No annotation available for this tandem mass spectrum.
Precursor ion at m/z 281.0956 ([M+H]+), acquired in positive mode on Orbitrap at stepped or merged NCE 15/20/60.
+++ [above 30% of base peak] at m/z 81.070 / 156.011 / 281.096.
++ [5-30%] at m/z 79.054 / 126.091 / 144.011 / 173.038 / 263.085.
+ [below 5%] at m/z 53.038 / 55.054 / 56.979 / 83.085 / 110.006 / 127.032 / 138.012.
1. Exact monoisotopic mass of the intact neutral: 280.0882
2. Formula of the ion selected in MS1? C13H17N2O3S+
3. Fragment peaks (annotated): 263.085 C13H15N2O2S+; 173.038 C6H9N2O2S+; 156.011 C6H6NO2S+; 144.011 C5H6NO2S+; 126.091 C7H12NO+; 81.070 C6H9+; 79.054 C6H7+
4. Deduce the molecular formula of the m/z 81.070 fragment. C6H9+
5. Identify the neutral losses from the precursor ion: H2O (water) to 263.085
6. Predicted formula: C13H16N2O3S
7. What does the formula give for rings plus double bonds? 7
8. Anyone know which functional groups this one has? carboxylic acid, amide, thiazole
9. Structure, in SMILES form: c1(C(=O)O)csc(CCNC(=O)C2CC=CCC2)n1
